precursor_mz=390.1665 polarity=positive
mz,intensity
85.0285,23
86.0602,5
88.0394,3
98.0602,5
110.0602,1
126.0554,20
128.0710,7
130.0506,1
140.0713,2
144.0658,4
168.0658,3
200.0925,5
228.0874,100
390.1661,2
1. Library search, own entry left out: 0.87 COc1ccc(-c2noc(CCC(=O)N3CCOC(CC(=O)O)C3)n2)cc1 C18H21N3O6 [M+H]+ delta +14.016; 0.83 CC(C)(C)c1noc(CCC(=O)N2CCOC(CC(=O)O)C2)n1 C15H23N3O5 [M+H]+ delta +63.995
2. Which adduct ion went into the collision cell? [M+H]+
3. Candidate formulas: C19H23N3O6 (+1.4 ppm), C13H24F4N5O2P (-3.0 ppm), C16H28Cl2F3N3 (-5.2 ppm), C22H25F2NOS (-8.4 ppm); 100 CHNOPSFCl formulas within 10 ppm
4. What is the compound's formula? C19H23N3O6
5. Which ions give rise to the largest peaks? 200.0925 C9H14NO4+; 168.0658 C8H10NO3+; 144.0658 C6H10NO3+; 128.0710 C6H10NO2+; 126.0554 C6H8NO2+; 98.0602 C5H8NO+; 86.0602 C4H8NO+; 85.0285 C4H5O2+
6. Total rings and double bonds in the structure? 10
7. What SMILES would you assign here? CCOc1ccc(-c2noc(CCC(=O)N3CCOC(CC(=O)O)C3)n2)cc1
8. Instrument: Bruker timsTOF Pro 2
9. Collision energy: 20/40/60 eV combined
10. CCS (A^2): 199.3
